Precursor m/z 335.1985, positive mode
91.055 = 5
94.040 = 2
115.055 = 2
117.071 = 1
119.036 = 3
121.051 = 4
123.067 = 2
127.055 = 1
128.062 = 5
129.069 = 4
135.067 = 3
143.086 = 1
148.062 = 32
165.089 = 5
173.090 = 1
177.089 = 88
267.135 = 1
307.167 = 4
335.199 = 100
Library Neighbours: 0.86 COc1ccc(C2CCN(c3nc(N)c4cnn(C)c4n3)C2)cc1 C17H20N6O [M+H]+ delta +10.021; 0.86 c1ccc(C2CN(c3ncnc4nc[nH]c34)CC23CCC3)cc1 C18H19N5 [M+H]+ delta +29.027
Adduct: [M+H]+
Candidate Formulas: C21H25F3 (+1.2 ppm), C19H22N6 (+1.9 ppm), C15H28ClFN4O (-7.0 ppm), C16H26N6S (-8.2 ppm); 30 CHNOPSFCl formulas within 10 ppm
Formula: C19H22N6
Precursor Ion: C19H23N6+
Fragments: 177.089 C7H9N6+; 165.089 C6H9N6+; 148.062 C6H6N5+
Name: 1-methyl-6-{8-phenyl-6-azaspiro[3.4]octan-6-yl}-1H-pyrazolo[3,4-d]pyrimidin-4-amine
Smiles: Cn1ncc2c(N)nc(N3CC(c4ccccc4)C4(CCC4)C3)nc21
Instrument: Bruker timsTOF Pro 2
Collision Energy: 20/40/60 eV combined
Ccs: 187.8
